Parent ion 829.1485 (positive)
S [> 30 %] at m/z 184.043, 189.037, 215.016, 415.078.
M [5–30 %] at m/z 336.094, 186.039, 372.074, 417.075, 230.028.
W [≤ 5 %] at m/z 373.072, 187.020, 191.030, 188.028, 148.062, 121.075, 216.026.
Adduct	[2M+H]+
Formula	C20H18N2O4S2
Rdbe	13
Groups	amide; aniline nitrogen; sulfonamide; benzene ring; thiophene
Smiles	CS(=O)(=O)Nc1cccc(CNC(=O)c2cc3c(s2)-c2ccccc2OC3)c1
Name	N-[(3-methanesulfonamidophenyl)methyl]-4H-thieno[3,2-c]chromene-2-carboxamide
Instrument	Bruker timsTOF Pro 2
Collision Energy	60 eV
Ccs	260.6
